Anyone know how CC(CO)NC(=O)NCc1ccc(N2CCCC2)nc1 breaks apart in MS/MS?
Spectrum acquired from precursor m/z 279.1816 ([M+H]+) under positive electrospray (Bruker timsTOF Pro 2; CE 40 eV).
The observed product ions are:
133.0763 = 4.6
149.1079 = 5.8
150.0665 = 2.5
161.1077 = 37.0
162.0667 = 32.4
178.1344 = 7.1
202.0984 = 23.1
204.1137 = 100.0
